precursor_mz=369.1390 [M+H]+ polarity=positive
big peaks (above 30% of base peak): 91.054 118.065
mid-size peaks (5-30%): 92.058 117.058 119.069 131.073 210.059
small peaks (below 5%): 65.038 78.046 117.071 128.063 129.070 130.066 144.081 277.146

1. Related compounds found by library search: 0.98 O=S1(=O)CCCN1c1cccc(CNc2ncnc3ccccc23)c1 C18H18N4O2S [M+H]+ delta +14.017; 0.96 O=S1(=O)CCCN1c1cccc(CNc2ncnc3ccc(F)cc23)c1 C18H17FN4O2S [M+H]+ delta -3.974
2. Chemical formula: C19H20N4O2S
3. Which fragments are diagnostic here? 91.054 = benzyl/tropylium
4. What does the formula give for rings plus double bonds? 12
5. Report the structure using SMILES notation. Cc1ccc2ncnc(NCc3cccc(N4CCCS4(=O)=O)c3)c2c1
6. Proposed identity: 2-(3-{[(6-methylquinazolin-4-yl)amino]methyl}phenyl)-1lambda6,2-thiazolidine-1,1-dione
7. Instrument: Bruker timsTOF Pro 2
8. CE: 60 eV
9. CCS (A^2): 182.5
